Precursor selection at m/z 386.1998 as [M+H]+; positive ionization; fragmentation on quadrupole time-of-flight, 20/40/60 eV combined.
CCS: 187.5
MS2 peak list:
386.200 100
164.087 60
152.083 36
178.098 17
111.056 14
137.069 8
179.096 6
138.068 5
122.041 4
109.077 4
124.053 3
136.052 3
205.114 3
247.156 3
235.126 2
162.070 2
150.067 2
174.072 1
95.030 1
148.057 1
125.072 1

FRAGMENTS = 164.087 C10H11FN+; 122.041 C7H5FN+; 111.056 C5H7N2O+; 109.077 C6H9N2+
FORMULA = C20H24FN5O2
SMILES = c1(N2CCCC(N3CCN(c4cc(OC)ncn4)CC3)C2=O)cccc(F)c1
